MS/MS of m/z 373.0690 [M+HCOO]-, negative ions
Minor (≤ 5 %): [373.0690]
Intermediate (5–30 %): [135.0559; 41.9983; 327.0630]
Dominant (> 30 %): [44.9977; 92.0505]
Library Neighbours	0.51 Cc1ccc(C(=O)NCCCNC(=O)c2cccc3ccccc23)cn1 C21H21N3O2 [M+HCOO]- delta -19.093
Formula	C17H16N2OS2
Diagnostic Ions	41.9983 = cyanate
Groups	urea; benzene ring; thiophene
Smiles	O=C(NCCc1ccc(-c2cccs2)s1)Nc1ccccc1
Instrument	Orbitrap ID-X, MSn scans merged into one pseudo-MS2
Collision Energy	NCE 15/20/40/60 merged
